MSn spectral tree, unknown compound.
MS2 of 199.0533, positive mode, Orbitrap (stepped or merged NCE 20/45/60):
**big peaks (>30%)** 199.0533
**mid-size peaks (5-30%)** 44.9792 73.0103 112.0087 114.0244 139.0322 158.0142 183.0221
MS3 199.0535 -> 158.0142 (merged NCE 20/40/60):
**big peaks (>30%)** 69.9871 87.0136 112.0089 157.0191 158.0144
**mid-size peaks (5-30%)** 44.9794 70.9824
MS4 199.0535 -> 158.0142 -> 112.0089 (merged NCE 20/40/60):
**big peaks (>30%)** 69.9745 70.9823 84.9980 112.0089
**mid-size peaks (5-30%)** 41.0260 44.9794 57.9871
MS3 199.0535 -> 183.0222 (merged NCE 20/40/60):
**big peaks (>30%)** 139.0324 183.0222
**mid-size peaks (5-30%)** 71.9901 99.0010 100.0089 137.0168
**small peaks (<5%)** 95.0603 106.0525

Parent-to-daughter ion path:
C8H11N2O2S+ -(C3H5)-> C5H6N2O2S+ -(CH2O2)-> C4H4N2S+
C8H11N2O2S+ -(CH4)-> C7H7N2O2S+
adduct: [M+H]+
formula: C8H10N2O2S
name: 2-(cyclopropylamino)-4-methyl-1,3-thiazole-5-carboxylic acid
smiles: Cc1nc(NC2CC2)sc1C(=O)O
